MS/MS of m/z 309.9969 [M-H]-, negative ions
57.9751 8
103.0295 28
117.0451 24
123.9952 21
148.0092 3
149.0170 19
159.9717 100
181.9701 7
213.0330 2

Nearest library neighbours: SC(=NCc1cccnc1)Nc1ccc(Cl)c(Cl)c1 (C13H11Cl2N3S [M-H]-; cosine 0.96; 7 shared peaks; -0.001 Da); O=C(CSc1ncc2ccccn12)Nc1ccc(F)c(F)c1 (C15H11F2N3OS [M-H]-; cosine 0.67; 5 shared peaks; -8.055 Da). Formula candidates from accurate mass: C13H11Cl2N3S (-2.9 ppm), C10H14ClNO4S2 (-3.5 ppm), C10H5F4NO6 (-3.6 ppm), C9H11FNO6PS (+4.2 ppm), C9H6N5O6P (-4.5 ppm); 37 CHNOPSFCl formulas within 5 ppm. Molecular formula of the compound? C13H11Cl2N3S. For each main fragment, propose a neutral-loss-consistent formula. 159.9717 C6H4Cl2N-; 123.9952 C6H3ClN-; 57.9751 CNS-. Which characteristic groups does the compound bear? aniline nitrogen, benzene ring, pyridine, aryl chloride. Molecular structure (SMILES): c1(Cl)cc(Cl)ccc1NC(=S)NCc1ccncc1. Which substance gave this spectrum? 1-(2,4-dichlorophenyl)-3-(pyridin-4-ylmethyl)thiourea. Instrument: Orbitrap ID-X. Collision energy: 60% (normalized).
